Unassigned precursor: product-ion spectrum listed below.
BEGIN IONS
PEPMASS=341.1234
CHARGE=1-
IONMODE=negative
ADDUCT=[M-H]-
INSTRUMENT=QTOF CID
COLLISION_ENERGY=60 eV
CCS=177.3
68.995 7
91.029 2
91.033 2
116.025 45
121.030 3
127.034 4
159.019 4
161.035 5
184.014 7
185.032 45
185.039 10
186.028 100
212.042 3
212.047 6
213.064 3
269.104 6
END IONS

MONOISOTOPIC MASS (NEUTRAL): 342.1304
Looking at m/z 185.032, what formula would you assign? C8H4F3N2-
What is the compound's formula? C15H17F3N4O2
Candidate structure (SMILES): COCC(=O)N1CCC(Nc2nc(C(F)(F)F)ccc2C#N)CC1
Identify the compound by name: 2-{[1-(2-methoxyacetyl)piperidin-4-yl]amino}-6-(trifluoromethyl)pyridine-3-carbonitrile
